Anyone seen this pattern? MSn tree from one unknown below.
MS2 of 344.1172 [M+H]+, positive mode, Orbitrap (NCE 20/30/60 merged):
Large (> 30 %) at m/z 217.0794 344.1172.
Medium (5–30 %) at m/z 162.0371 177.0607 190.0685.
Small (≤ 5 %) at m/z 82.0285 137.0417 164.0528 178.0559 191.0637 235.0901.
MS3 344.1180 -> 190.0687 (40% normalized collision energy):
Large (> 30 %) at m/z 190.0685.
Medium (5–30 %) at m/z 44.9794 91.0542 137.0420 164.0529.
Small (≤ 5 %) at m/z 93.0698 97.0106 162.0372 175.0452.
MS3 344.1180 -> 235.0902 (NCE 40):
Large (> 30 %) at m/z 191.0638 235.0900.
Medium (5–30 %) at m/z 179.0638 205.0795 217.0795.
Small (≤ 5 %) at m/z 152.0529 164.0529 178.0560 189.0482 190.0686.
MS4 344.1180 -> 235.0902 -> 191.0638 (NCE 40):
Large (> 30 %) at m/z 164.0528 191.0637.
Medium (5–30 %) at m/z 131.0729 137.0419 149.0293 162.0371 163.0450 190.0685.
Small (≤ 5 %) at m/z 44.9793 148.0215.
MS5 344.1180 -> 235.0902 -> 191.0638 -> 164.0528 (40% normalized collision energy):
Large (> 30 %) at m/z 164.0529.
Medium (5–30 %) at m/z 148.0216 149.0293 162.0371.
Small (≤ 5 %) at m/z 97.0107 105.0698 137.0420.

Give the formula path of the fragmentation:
C16H18N5O2S+ -(C5H6N4O2)-> C11H12NS+
C16H18N5O2S+ -(C4H3N3O)-> C12H15N2OS+ -(C2H4O)-> C10H11N2S+ -(CHN)-> C9H10NS+
Question: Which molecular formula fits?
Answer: C16H17N5O2S
Question: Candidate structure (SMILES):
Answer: Cc1ccc(C)c2sc(N3CC(OC(=O)c4cn(C)nn4)C3)nc12
